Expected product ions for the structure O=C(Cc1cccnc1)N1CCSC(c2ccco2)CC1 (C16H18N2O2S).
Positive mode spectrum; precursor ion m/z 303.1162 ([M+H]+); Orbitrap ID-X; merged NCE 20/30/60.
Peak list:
≤ 5 % at m/z 61.0104 [C2H5S+], 81.0332 [C5H5O+], 105.0444 [C6H5N2+], 149.0706 [C8H9N2O+].
5–30 % at m/z 90.0370 [C3H8NS+], 93.0570 [C6H7N+], 94.0648 [C6H8N+], 95.0489 [C6H7O+].
> 30 % at m/z 79.0539 [C6H7+], 92.0491 [C6H6N+], 107.0490 [C7H7O+], 120.0442 [C7H6NO+], 209.0745 [C10H13N2OS+], 303.1166 [C16H19N2O2S+].
